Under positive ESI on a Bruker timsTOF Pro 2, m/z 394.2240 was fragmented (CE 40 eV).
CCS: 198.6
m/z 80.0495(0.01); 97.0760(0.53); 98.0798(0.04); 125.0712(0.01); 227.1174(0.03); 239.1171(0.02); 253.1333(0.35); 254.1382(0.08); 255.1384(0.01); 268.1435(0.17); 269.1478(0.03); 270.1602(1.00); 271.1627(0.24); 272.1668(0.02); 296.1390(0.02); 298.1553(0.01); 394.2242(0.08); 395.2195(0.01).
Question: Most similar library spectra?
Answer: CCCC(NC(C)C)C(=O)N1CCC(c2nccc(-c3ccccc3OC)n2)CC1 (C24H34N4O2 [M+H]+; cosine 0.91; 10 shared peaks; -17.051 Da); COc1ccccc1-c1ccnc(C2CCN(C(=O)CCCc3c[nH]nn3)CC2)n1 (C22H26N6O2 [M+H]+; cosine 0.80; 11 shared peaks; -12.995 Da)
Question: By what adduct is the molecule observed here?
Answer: [M+H]+
Question: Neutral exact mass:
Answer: 393.2165
Question: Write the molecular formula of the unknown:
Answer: C22H27N5O2
Question: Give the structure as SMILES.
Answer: COc1ccc(-c2ccnc(C3CCN(C(=O)C(N)CCCC#N)CC3)n2)cc1
